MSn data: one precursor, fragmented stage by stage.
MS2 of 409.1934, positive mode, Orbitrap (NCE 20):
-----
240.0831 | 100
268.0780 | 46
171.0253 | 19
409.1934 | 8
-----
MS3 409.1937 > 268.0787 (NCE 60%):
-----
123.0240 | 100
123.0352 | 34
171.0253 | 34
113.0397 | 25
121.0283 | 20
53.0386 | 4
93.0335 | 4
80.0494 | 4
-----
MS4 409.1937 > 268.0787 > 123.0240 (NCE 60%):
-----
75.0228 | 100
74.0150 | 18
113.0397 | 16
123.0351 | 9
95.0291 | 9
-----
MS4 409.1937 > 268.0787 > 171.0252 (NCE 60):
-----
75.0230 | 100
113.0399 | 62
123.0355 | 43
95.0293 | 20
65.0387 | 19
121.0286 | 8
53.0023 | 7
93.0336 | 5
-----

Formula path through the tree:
C21H27F2N2O4+ -(C8H15NO)-> C13H12F2NO3+ -(C6H8FNO2)-> C7H4FO+
C21H27F2N2O4+ -(C8H15NO)-> C13H12F2NO3+ -(C5H7NO)-> C8H5F2O2+
- By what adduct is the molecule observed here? [M+H]+
- Which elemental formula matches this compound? C21H26F2N2O4
- Tentative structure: O=C(C1CCCN1C(=O)c1ccccc1OC(F)F)N1CC(C2CCOCC2)C1
- What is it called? 1-[2-(difluoromethoxy)benzoyl]-2-[3-(oxan-4-yl)azetidine-1-carbonyl]pyrrolidine
